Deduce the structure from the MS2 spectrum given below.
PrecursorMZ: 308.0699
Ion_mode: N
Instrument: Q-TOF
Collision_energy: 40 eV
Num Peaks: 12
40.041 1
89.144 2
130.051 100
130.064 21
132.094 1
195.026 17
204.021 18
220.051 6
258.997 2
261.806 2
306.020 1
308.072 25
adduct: [M-H]-
formula: C15H16ClNO4
smiles: O=C(O)C1CN(C(=O)C2CC2c2ccccc2Cl)CCO1
